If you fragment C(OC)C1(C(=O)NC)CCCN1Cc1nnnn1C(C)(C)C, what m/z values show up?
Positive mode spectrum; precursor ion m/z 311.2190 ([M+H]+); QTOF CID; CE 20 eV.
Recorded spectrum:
M/Z	185.129	114.092	255.157	196.120	252.182	153.103	311.220	223.131
Int.	1.00	0.22	0.17	0.11	0.09	0.08	0.05	0.04
assignment	C9H17N2O2+	C6H12NO+	C10H19N6O2+	C8H14N5O+	C12H22N5O+	C8H13N2O+	C14H27N6O2+	C9H15N6O+
Ion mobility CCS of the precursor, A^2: 172.8
